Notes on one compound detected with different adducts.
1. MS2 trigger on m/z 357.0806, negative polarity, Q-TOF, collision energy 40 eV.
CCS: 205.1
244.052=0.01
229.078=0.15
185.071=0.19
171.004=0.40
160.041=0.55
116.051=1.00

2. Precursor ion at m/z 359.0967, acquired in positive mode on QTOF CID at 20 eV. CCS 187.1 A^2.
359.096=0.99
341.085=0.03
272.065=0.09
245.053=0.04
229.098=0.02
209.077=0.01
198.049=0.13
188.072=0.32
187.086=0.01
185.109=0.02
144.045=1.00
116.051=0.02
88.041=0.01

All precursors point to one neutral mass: 358.0879 from 357.0806 as [M-H]-, 358.0894 from 359.0967 as [M+H]+.
What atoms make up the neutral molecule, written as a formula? C19H16ClFN2O2
Major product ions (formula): from the [M-H]- precursor, 185.071 C11H9N2O-, 171.004 C8H5ClFO-, 160.041 C9H6NO2-, 116.051 C8H6N-
Canonical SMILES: N#CCc1cccc(C(=O)N2CCOC(c3ccc(F)c(Cl)c3)C2)c1
